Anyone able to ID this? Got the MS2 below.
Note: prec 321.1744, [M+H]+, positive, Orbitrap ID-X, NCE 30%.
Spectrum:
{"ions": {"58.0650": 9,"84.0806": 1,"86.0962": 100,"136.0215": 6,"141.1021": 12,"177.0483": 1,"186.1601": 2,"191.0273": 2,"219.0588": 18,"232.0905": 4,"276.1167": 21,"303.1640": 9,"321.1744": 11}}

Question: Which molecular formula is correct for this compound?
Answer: C16H24N4OS
Question: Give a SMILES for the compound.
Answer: O=C(NCCCNCCCN(C)C)c1nc2ccccc2s1
Question: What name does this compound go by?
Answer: N-(3-{[3-(dimethylamino)propyl]amino}propyl)-1,3-benzothiazole-2-carboxamide
